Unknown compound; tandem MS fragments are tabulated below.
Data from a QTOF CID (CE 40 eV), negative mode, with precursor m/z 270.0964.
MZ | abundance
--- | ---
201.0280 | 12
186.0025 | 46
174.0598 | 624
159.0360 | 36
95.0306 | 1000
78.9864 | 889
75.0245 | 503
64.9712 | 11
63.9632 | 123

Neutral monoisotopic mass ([M-H]-): 270.0964 + 1.0073 = 271.1037 Da
21 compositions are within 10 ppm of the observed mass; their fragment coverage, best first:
C13H18FNO2S -2.0 ppm, 100%
C7H16F2N5O2P +10.0 ppm, 79%
C11H12F3N5 -3.0 ppm, 67%
C8H21N3O3S2 +4.6 ppm, 53%
C8H13F4N5O -7.2 ppm, 53%
Flag: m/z 63.9632 has no C7H16F2N5O2P-derived formula; C13H18FNO2S gives O2S-.
The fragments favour C13H18FNO2S (-2.0 ppm; RDBE 5).
Working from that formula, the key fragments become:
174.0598 C7H12NO2S-, loss of C6H5F
95.0306 C6H4F-, loss of C7H13NO2S
78.9864 CH3O2S-, loss of C12H14FN
75.0245 C6H3-, loss of C7H14FNO2S
63.9632 O2S-, loss of C13H17FN
Q: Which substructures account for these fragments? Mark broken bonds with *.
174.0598 *C(NS(C)(=O)=O)C1CCCC1
95.0306 *c1ccccc1F
78.9864 *S(C)(=O)=O
75.0245 *c1ccccc1*
Compound: CS(=O)(=O)NC(c1ccccc1F)C1CCCC1; Formula: C13H18FNO2S
